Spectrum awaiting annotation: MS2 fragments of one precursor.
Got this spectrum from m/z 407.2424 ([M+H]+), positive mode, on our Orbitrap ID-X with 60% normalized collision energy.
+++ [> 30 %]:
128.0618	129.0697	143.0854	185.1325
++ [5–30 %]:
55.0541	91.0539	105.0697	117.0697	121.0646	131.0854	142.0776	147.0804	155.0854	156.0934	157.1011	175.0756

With [M+H]+ as the ion type, we get M = 407.2424 - 1.0073 = 406.2351.
5 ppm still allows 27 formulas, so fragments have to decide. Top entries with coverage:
C23H34O6 -1.0 ppm, 100%
C24H35FO2S +2.3 ppm, 100%
C24H38OS2 -3.2 ppm, 97%
C24H30N4O2 -4.3 ppm, 100%
Tie-break: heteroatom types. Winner C23H34O6 (-1.0 ppm, RDBE 7); runner-up C24H30N4O2 needs more element kinds.
Main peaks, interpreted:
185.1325 C14H17+, loss of C9H18O6
175.0756 C11H11O2+, loss of C12H24O4
157.1011 C12H13+, loss of C11H22O6
143.0854 C11H11+, loss of C12H24O6
142.0776 C11H10+, loss of C12H25O6
131.0854 C10H11+, loss of C13H24O6
129.0697 C10H9+, loss of C13H26O6
128.0618 C10H8+, loss of C13H27O6
105.0697 C8H9+, loss of C15H26O6
Taken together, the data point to C=C1C(=O)OC2CC(C)=C(C(C)CCCOC(C)=O)C(OC(=O)CC(C)CC)C12 (C23H34O6).
